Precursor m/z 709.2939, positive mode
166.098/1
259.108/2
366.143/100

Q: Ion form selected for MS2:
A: [2M+Na]+
Q: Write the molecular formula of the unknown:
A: C18H21N3O4
Q: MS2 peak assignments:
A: 366.143 C18H21N3NaO4+
Q: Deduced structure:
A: O=C(NCc1ccc(OCC2CC2)nc1)c1ncoc1C1CCCO1
Q: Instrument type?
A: Bruker timsTOF Pro 2
Q: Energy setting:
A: 60 eV
Q: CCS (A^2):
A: 259.0
